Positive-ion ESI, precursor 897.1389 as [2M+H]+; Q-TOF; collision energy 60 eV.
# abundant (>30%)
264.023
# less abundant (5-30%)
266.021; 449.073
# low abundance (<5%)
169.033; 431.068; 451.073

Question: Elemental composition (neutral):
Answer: C21H18ClFN2O4S
Question: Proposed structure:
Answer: CS(=O)(=O)c1ccc(CNC(=O)c2cn(C3CC3)c3cc(Cl)c(F)cc3c2=O)cc1
